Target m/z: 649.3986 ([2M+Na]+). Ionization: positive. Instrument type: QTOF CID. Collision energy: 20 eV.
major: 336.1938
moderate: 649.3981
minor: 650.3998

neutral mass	313.2042
formula	C20H27NO2
fragments	336.1938 C20H27NNaO2+
rdbe	8
